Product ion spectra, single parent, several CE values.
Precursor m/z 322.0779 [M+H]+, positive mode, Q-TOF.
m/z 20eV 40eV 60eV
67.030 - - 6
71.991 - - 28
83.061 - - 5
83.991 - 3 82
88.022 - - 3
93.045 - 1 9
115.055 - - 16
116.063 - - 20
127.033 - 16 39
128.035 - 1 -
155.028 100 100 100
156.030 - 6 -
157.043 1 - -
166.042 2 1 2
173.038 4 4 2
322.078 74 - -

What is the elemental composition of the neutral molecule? C15H16ClN3OS
Give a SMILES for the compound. CCNc1nc(C(=O)N2CCc3cc(Cl)ccc3C2)cs1
Identified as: 4-(6-chloro-1,2,3,4-tetrahydroisoquinoline-2-carbonyl)-N-ethyl-1,3-thiazol-2-amine
